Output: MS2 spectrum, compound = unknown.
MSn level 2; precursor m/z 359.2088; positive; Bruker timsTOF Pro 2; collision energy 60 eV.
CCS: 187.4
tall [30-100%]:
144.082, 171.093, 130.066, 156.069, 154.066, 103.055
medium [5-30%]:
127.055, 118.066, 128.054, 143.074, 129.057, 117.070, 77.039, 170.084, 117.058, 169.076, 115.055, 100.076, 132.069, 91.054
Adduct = [M+H]+
Formula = C19H26N4O3
Smiles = CCOCC1CN(C(=O)NCc2ccccc2-n2ccc(C)n2)CCO1
